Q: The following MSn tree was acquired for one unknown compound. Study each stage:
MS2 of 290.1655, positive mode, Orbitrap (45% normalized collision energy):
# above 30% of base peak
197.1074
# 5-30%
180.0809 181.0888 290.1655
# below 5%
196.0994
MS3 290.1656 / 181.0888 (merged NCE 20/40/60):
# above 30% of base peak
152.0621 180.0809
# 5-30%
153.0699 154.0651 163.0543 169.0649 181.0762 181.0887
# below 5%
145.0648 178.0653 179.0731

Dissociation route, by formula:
C19H20N3+, minus C6H9N2 gives C13H11N+
Ion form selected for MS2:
[M+H]+
MolecularFormula:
C19H19N3
Structural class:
Benzenoids / Triphenyl compounds
Structure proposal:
c1cc(C(c2ccc(N)cc2)c2ccc(N)cc2)ccc1N
